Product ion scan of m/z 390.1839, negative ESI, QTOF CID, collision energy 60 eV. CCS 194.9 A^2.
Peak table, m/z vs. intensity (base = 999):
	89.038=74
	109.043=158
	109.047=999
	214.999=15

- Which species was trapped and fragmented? [M+HCOO]-
- Best-fit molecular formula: C19H24FN3O2
- Which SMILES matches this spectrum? O=C(Cc1cccc(F)c1)NCCNC(=O)N1CC2CC=CCC2C1
